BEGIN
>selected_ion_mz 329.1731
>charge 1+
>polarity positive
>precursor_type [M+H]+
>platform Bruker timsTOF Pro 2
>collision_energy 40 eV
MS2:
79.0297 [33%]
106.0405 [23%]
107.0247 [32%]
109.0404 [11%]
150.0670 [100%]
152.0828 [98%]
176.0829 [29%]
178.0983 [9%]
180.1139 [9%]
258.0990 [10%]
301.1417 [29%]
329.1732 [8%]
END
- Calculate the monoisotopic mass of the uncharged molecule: 328.1648
- Elemental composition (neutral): C16H20N6O2
- Main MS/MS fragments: 152.0828 C7H10N3O+, 150.0670 C7H8N3O+, 79.0297 C4H3N2+
- Identity: 4-ethoxy-6-methyl-2-[4-(pyrazine-2-carbonyl)piperazin-1-yl]pyrimidine
- Candidate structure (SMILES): CCOc1cc(C)nc(N2CCN(C(=O)c3cnccn3)CC2)n1
